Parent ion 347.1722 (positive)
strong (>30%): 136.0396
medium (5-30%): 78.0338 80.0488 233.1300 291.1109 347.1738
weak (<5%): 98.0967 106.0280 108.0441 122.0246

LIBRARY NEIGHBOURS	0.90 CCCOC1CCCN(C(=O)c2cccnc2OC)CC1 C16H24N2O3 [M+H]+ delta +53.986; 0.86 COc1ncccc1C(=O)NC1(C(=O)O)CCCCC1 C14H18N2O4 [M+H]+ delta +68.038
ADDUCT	[M+H]+
FORMULA	C17H22N4O4
FRAGMENTS	291.1109 C13H15N4O4+, 233.1300 C13H17N2O2+, 136.0396 C7H6NO2+, 80.0488 C5H6N+, 78.0338 C5H4N+
SMILES	C(=O)(c1cccnc1OC)N1CCCCCC1c1noc(COC)n1
INSTRUMENT	Bruker timsTOF Pro 2
COLLISION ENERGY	20/40/60 eV combined
CCS	178.6
